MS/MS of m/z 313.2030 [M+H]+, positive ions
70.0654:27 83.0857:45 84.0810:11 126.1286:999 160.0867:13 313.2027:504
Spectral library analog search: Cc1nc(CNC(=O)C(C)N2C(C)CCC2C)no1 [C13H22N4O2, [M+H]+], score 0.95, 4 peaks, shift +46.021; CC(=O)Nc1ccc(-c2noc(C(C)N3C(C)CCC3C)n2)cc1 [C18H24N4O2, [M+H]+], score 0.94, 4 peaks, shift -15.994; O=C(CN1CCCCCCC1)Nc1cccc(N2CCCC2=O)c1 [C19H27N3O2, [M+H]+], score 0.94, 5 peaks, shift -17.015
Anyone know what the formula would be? C18H24N4O
Formula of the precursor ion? C18H25N4O+
Can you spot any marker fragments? 70.0654 = pyrrolinium (proline/pyrrolidine immonium)
What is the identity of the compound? 2-(2,5-dimethylpyrrolidin-1-yl)-N-(3-phenyl-1H-pyrazol-4-yl)propanamide
Report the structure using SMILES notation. CC1CCC(C)N1C(C)C(=O)Nc1c[nH]nc1-c1ccccc1
MS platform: Bruker timsTOF Pro 2
CE: 20/40/60 eV combined
CCS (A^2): 169.1
